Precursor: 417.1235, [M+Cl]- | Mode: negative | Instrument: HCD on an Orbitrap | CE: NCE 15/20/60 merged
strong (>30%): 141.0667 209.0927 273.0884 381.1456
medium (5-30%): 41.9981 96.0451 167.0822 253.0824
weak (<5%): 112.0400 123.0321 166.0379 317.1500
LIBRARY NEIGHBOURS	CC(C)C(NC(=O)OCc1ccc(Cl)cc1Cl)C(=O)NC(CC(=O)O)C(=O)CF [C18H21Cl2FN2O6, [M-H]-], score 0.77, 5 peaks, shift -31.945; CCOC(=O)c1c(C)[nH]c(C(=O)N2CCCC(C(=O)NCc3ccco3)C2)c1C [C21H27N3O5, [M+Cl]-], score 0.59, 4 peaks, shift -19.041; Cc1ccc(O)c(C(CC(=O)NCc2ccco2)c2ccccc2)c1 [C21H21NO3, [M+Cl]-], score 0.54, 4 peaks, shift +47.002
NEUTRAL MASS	382.1540
CANDIDATE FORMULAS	C18H23FN2O6 (+0.2 ppm), C20H27ClO5 (-1.6 ppm), C9H22F4N8O2S (+4.8 ppm); 54 CHNOPSFCl formulas within 5 ppm
FORMULA	C18H23FN2O6
PRECURSOR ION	C18H23ClFN2O6-
FRAGMENTS	381.1456 C18H22FN2O6-, 273.0884 C14H13N2O4-, 253.0824 C11H13N2O5-, 209.0927 C10H13N2O3-, 167.0822 C8H11N2O2-, 141.0667 C6H9N2O2-, 96.0451 C5H6NO-, 41.9981 CNO-
SMILES	CC(C)C(NC(=O)OCc1ccccc1)C(=O)NC(CC(=O)O)C(=O)CF
